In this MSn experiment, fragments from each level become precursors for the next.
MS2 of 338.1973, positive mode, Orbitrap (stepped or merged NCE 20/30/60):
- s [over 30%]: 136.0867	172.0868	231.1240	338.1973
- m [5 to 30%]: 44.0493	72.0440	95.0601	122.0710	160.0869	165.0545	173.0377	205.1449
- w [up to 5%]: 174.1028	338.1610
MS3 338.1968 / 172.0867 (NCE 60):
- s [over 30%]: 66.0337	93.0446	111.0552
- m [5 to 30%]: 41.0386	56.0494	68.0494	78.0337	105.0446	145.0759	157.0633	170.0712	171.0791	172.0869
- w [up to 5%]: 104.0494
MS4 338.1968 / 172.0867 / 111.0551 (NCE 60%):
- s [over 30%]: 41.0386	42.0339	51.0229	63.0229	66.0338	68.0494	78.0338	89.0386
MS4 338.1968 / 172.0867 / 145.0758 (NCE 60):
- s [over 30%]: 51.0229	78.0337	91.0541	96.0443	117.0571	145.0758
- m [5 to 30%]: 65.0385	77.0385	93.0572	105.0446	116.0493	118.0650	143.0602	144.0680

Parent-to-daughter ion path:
C19H24N5O+, minus C9H14N2O gives C10H10N3+, minus CHN gives C9H9N2+
Note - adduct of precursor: [M+H]+. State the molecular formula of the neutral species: C19H23N5O. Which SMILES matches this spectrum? Cc1ccnc(N2CC3CN(C(=O)Nc4ccccc4C)CC3C2)n1.
